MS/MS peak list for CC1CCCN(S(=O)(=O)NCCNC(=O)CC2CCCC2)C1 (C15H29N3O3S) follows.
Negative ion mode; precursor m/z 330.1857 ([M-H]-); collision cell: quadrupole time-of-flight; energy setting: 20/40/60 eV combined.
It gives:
64.971/4 HO2S-
77.966/3 NO2S-
78.974/11 HNO2S-
79.958/12 O3S-
80.965/3
91.982/5 CH2NO2S-
177.071/36
220.113/23 C8H18N3O2S-
231.081/27 C9H15N2O3S-
330.186/100 C15H28N3O3S-
